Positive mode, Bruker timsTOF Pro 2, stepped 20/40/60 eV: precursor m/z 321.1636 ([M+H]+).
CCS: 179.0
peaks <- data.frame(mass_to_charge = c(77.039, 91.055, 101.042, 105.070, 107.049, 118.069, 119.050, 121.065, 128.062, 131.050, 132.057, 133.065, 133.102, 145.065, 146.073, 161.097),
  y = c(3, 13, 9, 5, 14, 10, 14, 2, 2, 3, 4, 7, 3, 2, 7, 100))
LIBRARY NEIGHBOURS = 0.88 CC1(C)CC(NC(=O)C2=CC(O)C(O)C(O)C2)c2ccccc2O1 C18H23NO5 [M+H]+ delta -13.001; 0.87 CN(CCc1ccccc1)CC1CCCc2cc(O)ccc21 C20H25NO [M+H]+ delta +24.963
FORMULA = C17H24N2O2S
FRAGMENTS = 161.097 C11H13O+, 146.073 C10H10O+, 133.065 C9H9O+, 119.050 C8H7O+, 118.069 C5H12NS+, 107.049 C7H7O+, 101.042 C5H9S+, 91.055 C7H7+
SMILES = CC1(C)CC(NC(=O)NC2CCSCC2)c2ccccc2O1
